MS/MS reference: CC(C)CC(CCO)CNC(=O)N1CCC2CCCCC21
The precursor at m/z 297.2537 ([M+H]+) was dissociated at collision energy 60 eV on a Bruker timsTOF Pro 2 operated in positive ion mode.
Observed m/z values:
# MAJOR (over 30%)
109.102; 81.070; 79.055; 67.055
# MODERATE (5 to 30%)
152.108; 124.113; 107.086; 98.061; 95.086; 91.055; 65.039
Ion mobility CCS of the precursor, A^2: 178.7
